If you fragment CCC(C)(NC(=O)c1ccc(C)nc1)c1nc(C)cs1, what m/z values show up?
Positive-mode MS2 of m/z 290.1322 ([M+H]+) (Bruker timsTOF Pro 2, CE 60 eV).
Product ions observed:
70.9953:11 72.0028:10 73.0107:7 82.0653:6 85.0110:4 92.0499:13 94.0655:4 100.0219:12 112.0220:47 113.0298:70 124.0222:5 126.0376:14 138.0382:47 139.0454:100 152.0547:3 154.0691:40
Ion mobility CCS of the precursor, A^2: 170.1
